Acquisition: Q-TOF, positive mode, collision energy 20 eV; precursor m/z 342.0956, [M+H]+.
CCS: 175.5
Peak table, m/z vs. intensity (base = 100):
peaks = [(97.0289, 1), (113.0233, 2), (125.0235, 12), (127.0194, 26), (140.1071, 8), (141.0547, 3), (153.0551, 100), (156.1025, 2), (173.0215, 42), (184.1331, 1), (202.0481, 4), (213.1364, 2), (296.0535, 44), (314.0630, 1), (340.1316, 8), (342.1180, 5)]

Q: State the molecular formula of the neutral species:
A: C16H14F3NO4
Q: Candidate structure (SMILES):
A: CCOC(=O)c1ccc(CNC(=O)c2ccccc2C(F)(F)F)o1
